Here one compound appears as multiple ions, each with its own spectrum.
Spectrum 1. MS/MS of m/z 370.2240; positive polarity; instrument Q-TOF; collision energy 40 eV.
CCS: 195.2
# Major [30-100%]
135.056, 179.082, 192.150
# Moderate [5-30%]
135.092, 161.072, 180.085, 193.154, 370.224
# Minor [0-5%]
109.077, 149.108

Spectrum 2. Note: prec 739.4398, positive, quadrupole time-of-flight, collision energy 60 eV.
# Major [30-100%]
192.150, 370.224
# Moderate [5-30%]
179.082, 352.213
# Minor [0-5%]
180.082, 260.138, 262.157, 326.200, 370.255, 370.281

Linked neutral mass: 369.2167 from 370.2240 as [M+H]+; 369.2163 from 739.4398 as [2M+H]+
Question: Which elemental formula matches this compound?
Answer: C20H27N5O2
Question: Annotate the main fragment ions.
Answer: from the [M+H]+ precursor, 192.150 C11H18N3+, 179.082 C9H11N2O2+, 161.072 C9H9N2O+, 135.092 C8H11N2+, 135.056 C7H7N2O+
Question: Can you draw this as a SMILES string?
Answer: Cc1cc(N)ncc1C1CCN(C(=O)c2n[nH]c3c2CC(C)OC3C)CC1
